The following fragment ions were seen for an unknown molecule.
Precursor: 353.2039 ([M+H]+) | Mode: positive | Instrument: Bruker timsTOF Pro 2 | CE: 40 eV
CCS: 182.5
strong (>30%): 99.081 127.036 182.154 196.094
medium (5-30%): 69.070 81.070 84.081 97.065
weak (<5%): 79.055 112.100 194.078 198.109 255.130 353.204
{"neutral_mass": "352.1962", "diagnostic_ions": "84.081 = tetrahydropyridinium (piperidine type)", "formula": "C19H26F2N2O2", "rdbe": "7", "groups": "lactam; tertiary amine; benzene ring; aryl fluoride", "smiles": "CN(CC1CCOCC1)C1CCCN(Cc2ccc(F)cc2F)C1=O"}
